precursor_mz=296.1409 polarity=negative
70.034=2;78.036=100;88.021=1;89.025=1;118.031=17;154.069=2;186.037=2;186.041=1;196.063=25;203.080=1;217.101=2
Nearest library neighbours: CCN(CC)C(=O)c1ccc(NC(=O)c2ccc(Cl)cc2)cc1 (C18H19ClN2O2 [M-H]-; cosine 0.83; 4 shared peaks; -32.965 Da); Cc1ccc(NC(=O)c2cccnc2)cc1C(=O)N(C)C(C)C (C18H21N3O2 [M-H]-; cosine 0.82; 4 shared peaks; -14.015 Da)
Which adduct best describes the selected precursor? [M-H]-
Possible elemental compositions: C17H19N3O2 (+1.5 ppm), C14H23ClF3N (+3.6 ppm), C15H18F3N3 (+9.7 ppm); 23 CHNOPSFCl formulas within 10 ppm
Candidate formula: C17H19N3O2
Major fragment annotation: 118.031 C7H4NO-, 78.036 C5H4N-
Elucidated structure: CCN(CC)C(=O)c1ccc(NC(=O)c2ccncc2)cc1
Instrument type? Bruker timsTOF Pro 2
CE: 60 eV
CCS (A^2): 178.8
